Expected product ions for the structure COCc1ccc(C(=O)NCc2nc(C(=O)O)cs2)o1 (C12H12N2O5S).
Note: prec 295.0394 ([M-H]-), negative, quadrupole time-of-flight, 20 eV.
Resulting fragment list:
71.9938 8
164.0159 22
177.9957 9
178.0505 9
210.0203 10
210.0246 14
251.0497 100 C11H11N2O3S-
CCS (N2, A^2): 169.3
